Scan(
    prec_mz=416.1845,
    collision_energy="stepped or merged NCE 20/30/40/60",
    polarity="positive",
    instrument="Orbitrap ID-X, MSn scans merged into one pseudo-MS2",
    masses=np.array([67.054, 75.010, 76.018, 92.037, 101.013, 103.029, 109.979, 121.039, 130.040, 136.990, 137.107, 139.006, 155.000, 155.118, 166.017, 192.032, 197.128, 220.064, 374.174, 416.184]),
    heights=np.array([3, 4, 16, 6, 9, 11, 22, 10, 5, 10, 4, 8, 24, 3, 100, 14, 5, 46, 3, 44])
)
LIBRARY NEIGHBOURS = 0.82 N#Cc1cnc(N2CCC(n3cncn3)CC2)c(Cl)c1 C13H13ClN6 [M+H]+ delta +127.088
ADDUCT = [M+H]+
CANDIDATE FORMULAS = C21H26ClN5O2 (-0.7 ppm), C20H34NO2PS2 (+0.9 ppm), C12H28ClFN9O2P (-0.9 ppm); 56 CHNOPSFCl formulas within 5 ppm
FORMULA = C21H26ClN5O2
FRAGMENTS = 220.064 C11H11ClN3+; 192.032 C9H7ClN3+; 166.017 C7H5ClN3+; 109.979 C5HClN+; 76.018 C5H2N+
RDBE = 11
SMILES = CC(=O)N1CCN(CC#CCOC2CCN(c3ncc(C#N)cc3Cl)CC2)CC1
